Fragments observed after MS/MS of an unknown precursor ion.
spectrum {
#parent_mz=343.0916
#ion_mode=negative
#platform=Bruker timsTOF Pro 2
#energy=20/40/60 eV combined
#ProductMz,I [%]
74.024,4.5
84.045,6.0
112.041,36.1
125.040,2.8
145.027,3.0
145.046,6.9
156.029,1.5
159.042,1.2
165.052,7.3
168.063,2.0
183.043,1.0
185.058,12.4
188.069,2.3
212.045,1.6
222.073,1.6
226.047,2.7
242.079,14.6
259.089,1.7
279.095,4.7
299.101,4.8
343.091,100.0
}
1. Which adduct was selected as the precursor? [M-H]-
2. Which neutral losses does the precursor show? CO2 (carbon dioxide) to 299.101
3. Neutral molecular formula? C15H15F3N2O4
4. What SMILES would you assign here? CN1C(=O)CC(C(=O)NCC(=O)O)C1c1ccc(C(F)(F)F)cc1
5. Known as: 2-({1-methyl-5-oxo-2-[4-(trifluoromethyl)phenyl]pyrrolidin-3-yl}formamido)acetic acid
